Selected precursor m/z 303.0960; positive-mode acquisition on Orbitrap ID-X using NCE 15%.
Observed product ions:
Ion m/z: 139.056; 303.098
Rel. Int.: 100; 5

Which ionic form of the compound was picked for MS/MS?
[M+H]+
Exact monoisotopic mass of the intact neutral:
302.0889
Molecular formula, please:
C16H15FN2OS
Annotate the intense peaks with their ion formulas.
139.056 C8H8FO+
Unsaturation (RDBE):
10
Which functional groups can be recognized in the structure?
methoxy, thioether, benzene ring, imidazole, aryl fluoride
Structure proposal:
COc1ccc(CSc2nc3ccccc3n2C)cc1F
